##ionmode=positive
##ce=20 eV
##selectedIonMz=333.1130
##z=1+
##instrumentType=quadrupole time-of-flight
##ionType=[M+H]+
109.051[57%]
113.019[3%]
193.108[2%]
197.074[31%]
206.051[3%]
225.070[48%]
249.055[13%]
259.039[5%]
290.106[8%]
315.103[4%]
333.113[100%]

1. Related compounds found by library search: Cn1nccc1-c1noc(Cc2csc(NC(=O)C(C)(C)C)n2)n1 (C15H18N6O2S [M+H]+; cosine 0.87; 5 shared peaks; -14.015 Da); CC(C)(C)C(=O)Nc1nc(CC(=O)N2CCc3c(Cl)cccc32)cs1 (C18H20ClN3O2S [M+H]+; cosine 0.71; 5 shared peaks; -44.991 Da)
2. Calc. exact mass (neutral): 332.1055
3. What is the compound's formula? C14H16N6O2S
4. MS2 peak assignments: 315.103 C14H15N6OS+, 259.039 C10H7N6OS+, 249.055 C9H9N6OS+, 197.074 C9H13N2OS+, 109.051 C4H5N4+
5. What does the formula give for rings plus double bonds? 10
6. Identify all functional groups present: amide; imidazole; thiazole
7. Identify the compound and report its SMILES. CC(C)(C)C(=O)Nc1nc(Cc2nc(-c3c[nH]cn3)no2)cs1
